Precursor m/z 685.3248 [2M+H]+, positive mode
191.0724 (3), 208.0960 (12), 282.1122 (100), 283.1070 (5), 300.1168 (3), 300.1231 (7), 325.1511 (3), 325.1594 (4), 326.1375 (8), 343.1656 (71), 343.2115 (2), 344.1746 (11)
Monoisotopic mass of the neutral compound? 342.1580
Which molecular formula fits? C19H22N2O4
Report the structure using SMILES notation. c1c(OC(C)C(=O)Nc2cccc(C)c2)cccc1C(=O)NCCO
Instrument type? Bruker timsTOF Pro 2
Collision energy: 40 eV
CCS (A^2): 250.5
